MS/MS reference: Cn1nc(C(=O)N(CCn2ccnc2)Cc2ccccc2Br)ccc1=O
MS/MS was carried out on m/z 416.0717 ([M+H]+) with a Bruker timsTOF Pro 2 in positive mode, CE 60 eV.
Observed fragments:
<peaks>
* 89.0389 | 7
* 90.0467 | 14
* 168.9649 | 100
</peaks>
CCS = 189.2
